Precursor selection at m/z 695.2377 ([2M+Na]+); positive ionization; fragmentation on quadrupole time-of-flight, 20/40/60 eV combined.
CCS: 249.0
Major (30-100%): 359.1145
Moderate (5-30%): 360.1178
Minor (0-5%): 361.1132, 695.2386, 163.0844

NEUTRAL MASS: 336.1241
FORMULA: C17H21ClN2O3
SMILES: CC(C)Oc1ccc(Cl)cc1C(=O)N1C2CCC1(C(N)=O)CC2
